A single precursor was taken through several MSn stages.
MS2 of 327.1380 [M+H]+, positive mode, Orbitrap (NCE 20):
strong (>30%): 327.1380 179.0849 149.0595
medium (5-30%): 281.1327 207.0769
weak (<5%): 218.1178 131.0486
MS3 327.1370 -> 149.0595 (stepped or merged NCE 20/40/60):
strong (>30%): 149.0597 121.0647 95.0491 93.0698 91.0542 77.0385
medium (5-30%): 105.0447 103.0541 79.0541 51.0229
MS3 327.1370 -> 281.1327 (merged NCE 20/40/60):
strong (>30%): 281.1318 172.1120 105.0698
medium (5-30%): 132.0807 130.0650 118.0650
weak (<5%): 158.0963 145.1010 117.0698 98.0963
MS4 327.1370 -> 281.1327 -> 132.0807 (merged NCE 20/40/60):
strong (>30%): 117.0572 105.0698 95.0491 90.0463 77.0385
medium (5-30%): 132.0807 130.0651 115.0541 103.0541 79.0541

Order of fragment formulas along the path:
C15H23N2O4S+ -(C6H14N2O2S)-> C9H9O2+
C15H23N2O4S+ -(CH2O2)-> C14H21N2O2S+ -(C5H11NO2S)-> C9H10N+
Give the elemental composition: C15H22N2O4S
Predicted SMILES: CCNS(=O)(=O)C1CCN(C(C(=O)O)c2ccccc2C)C1
